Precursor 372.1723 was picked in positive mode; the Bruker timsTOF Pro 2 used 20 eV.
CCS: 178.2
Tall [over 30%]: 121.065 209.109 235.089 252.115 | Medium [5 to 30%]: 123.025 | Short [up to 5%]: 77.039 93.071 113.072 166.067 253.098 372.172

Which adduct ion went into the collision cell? [M+H]+
Give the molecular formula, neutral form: C20H22FN3O3
Putative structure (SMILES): CC(NC(=O)N1CCN(C(=O)c2cccc(F)c2)CC1)c1cccc(O)c1
